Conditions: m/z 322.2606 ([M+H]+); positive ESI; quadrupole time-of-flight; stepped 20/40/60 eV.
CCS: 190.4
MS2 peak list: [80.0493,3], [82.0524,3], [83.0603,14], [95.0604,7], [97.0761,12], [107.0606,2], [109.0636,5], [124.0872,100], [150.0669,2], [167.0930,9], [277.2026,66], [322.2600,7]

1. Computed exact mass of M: 321.2529
2. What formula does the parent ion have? C17H32N5O+
3. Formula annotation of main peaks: 277.2026 C15H25N4O+; 124.0872 C6H10N3+; 83.0603 C4H7N2+
4. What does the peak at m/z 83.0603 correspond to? C4H7N2+
5. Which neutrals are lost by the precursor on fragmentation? C2H7N (dimethylamine or ethylamine) to 277.2026
6. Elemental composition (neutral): C17H31N5O
7. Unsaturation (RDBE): 5
8. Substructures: tertiary amine, urea, pyrazole
9. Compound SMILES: CN(C)C(CNC(=O)NC1CCC(C)(C)CC1)c1cnn(C)c1
